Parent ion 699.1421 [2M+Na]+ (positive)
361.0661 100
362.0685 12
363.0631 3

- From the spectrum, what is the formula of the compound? C15H18N2O3S2
- Instrument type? Bruker timsTOF Pro 2
- Collision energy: 40 eV
- Collision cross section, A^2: 250.2
